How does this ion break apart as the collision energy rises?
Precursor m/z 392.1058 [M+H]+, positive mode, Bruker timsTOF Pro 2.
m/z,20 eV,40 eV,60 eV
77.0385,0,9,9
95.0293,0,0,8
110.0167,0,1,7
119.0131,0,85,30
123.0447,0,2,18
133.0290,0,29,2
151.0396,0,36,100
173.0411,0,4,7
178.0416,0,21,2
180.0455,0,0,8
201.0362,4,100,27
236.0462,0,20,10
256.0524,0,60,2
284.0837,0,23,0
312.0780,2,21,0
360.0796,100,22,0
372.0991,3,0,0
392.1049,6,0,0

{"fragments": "360.0796 C17H12F2N3O4+, 312.0780 C16H11FN3O3+, 201.0362 C9H7F2O3+, 119.0131 C7H3O2+", "formula": "C18H15F2N3O5", "smiles": "COC(=O)c1n[nH]c2ccc(NC(=O)c3ccc(OC(F)F)c(OC)c3)cc12"}
